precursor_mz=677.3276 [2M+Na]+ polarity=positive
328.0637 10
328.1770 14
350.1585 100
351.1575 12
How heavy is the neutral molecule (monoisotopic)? 327.1695
Provide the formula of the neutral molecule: C17H21N5O2
Which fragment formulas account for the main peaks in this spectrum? 350.1585 C17H21N5NaO2+
MS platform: Bruker timsTOF Pro 2
Energy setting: 20 eV
Collision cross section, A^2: 256.6
